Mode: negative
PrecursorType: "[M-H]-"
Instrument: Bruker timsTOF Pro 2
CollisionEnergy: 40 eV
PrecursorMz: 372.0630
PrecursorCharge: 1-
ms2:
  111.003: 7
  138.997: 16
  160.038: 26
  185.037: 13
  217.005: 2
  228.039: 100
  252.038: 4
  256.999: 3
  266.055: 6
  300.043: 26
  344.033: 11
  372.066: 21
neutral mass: 373.0708
precursor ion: C15H13F3N3O3S-
fragments: 344.033 C13H9F3N3O3S-; 300.043 C12H9F3N3OS-; 160.038 C7H5F3N-; 138.997 C5H3N2OS-; 111.003 C4H3N2S-
neutral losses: C2H4 (ethylene) to 344.033
formula: C15H14F3N3O3S
rdbe: 9
groups: ester; amide; pyridine; thiazole; trifluoromethyl
smiles: CCOC(=O)c1sc(NC(=O)c2ccc(C(F)(F)F)nc2C)nc1C
